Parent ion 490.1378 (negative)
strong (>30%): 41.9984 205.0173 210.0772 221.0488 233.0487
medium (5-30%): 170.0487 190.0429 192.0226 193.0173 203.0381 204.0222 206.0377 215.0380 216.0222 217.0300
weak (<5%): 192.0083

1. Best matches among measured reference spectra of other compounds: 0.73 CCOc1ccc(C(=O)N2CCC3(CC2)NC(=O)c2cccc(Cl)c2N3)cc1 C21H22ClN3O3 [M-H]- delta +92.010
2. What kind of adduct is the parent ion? [M+HCOO]-
3. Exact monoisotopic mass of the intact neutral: 445.1404
4. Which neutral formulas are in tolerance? C17H25Cl2N7O3 (0.0 ppm), C23H25ClFN3OS (+1.1 ppm), C21H24N3O6P (-1.5 ppm), C22H24ClN3O5 (-1.9 ppm); 115 CHNOPSFCl formulas within 5 ppm
5. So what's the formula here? C22H24ClN3O5
6. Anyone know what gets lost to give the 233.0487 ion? C11H15NO6
7. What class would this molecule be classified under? Piperidines
8. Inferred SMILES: COc1cc(C(=O)N2CCC3(CC2)NC(=O)c2ccc(Cl)cc2N3)cc(OC)c1OC
9. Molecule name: 7'-CHLORO-1-(3,4,5-TRIMETHOXYBENZOYL)-3',4'-DIHYDRO-1'H-SPIRO[PIPERIDINE-4,2'-QUINAZOLIN]-4'-ONE
10. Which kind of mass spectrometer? Orbitrap ID-X
11. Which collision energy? NCE 60
